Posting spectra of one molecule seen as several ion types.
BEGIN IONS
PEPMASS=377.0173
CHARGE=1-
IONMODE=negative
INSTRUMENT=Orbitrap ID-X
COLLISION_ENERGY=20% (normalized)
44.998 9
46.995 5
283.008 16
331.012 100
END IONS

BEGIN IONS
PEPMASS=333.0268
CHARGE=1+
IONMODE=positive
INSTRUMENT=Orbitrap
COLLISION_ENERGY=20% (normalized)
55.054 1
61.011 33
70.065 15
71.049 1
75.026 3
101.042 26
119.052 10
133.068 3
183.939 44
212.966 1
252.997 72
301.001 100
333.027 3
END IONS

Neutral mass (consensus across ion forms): 332.0191 from 377.0173 as [M+HCOO]-, 332.0195 from 333.0268 as [M+H]+
- Give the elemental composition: C12H17BrN2O2S
- Peak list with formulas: from the [M+H]+ precursor, 301.001 C11H14BrN2OS+, 252.997 C10H10BrN2O+, 183.939 C6H3BrNO+, 101.042 C5H9S+, 61.011 C2H5S+
- Elucidated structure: COC(CCSC)CNC(=O)c1cncc(Br)c1
